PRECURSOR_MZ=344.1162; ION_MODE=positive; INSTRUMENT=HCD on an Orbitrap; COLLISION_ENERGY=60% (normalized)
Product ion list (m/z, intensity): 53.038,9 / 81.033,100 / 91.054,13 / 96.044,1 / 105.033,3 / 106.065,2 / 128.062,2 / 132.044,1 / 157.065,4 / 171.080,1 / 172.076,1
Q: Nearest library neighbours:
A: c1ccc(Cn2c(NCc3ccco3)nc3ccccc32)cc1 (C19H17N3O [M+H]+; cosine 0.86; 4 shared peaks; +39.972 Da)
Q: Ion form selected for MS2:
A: [M+H]+
Q: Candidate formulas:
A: C18H18ClN3O2 (+0.5 ppm), C15H19ClFN3O3 (-2.8 ppm), C13H18ClF4N3O (+4.3 ppm); 34 CHNOPSFCl formulas within 5 ppm
Q: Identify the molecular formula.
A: C18H18ClN3O2
Q: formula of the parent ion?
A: C18H19ClN3O2+
Q: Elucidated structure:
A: n1c(C)c(Cl)c(C)n1Cc1ccc(C(=O)NCc2ccccc2)o1
Q: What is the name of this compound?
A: N-benzyl-5-[(4-chloro-3,5-dimethyl-1H-pyrazol-1-yl)methyl]-2-furamide
